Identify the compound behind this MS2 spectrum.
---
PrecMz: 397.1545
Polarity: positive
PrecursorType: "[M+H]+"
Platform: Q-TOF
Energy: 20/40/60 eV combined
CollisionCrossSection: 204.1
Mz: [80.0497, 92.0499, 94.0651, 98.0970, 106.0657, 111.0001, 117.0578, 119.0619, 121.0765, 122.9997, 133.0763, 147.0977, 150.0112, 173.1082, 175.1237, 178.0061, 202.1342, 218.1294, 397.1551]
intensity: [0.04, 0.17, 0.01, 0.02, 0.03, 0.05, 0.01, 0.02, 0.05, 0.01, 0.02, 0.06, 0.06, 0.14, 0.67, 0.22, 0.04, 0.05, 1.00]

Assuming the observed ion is [M+H]+, M is 397.1545 - 1.0073 = 396.1472 Da.
Formula: C20H21ClN6O, +1.7 ppm, RDBE 13 (one of 137 candidates at 10 ppm).
Going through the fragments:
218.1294 C12H16N3O+, loss of C8H6ClN3
202.1342 C12H16N3+, loss of C8H6ClN3O
175.1237 C11H15N2+, loss of C9H7ClN4O
173.1082 C11H13N2+, loss of C9H9ClN4O
121.0765 C7H9N2+, loss of C13H13ClN4O
111.0001 C6H4Cl+, loss of C14H18N6O
92.0499 C6H6N+, loss of C14H16ClN5O
These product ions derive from O=C(NC1CCN(Cc2ccncc2)CC1)c1cn(-c2cccc(Cl)c2)nn1, molecular formula C20H21ClN6O.
